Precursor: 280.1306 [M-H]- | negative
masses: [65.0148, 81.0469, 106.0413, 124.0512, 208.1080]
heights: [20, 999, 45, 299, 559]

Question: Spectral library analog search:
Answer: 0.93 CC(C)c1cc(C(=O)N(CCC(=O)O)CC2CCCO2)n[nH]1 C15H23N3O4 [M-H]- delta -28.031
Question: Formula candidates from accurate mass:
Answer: C13H19N3O4 (+1.1 ppm), C14H15N7 (-3.6 ppm), C11H24NO5P (-4.7 ppm), C11H16FN7O (-7.7 ppm), C11H18F3N3O2 (+9.8 ppm); 16 CHNOPSFCl formulas within 10 ppm
Question: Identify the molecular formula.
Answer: C13H19N3O4
Question: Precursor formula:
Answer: C13H18N3O4-
Question: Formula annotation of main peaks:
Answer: 208.1080 C10H14N3O2-; 124.0512 C5H6N3O-; 106.0413 C5H4N3-; 81.0469 C4H5N2-
Question: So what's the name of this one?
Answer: 3-[1-(2-methyl-1H-imidazol-4-yl)-N-[(oxolan-2-yl)methyl]formamido]propanoic acid
Question: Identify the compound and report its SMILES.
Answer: Cc1nc(C(=O)N(CCC(=O)O)CC2CCCO2)c[nH]1
Question: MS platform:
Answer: Bruker timsTOF Pro 2
Question: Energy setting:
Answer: 40 eV
Question: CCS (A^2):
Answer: 166.0
